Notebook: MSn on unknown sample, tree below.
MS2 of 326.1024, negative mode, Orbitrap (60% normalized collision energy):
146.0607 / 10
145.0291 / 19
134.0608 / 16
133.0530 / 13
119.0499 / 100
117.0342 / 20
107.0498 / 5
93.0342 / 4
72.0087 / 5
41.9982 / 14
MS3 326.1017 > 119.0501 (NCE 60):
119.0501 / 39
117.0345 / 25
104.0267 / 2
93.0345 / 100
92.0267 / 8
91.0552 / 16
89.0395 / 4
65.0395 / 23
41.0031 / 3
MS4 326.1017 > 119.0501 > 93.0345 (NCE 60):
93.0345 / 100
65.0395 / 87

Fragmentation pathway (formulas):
C18H16NO5- -(C10H9NO4)-> C8H7O- -(C2H2)-> C6H5O-
What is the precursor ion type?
[M-H]-
What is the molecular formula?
C18H17NO5
Record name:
(2S)-3-(4-hydroxyphenyl)-2-[3-(4-hydroxyphenyl)prop-2-enamido]propanoic acid
Top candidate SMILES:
O=C(C=Cc1ccc(O)cc1)NC(Cc1ccc(O)cc1)C(=O)O
Organisms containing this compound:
Theobroma cacao, Allium atroviolaceum
